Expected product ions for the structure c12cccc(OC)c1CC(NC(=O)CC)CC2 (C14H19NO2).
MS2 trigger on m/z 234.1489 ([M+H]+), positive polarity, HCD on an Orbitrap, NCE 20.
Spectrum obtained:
strong (>30%): 161.0961
medium (5-30%): 74.0599 234.1491
weak (<5%): 178.1228
